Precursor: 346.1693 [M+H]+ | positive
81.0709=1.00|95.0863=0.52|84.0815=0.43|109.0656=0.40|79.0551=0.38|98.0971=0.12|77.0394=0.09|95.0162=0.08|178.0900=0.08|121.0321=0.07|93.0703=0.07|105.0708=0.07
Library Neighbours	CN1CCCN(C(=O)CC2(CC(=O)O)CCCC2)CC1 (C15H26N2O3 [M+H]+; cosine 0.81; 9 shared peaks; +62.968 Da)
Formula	C16H27NO5S
Smiles	CC(CS(C)(=O)=O)N(C(=O)CC1(CC(=O)O)CCCC1)C1CC1
Instrument	Bruker timsTOF Pro 2
Collision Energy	60 eV
Ccs	174.1
